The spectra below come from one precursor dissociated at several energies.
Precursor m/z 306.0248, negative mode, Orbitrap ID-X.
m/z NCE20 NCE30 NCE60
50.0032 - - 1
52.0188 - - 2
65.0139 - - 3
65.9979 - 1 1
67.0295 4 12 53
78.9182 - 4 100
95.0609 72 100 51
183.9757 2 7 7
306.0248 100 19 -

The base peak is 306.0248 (C13H13BrN3O-) when the collision energy is low and 78.9182 (Br-) when it is high.
adduct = [M-H]-
formula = C13H14BrN3O
smiles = CCn1cc(C(=O)Nc2ccc(Br)c(C)c2)cn1
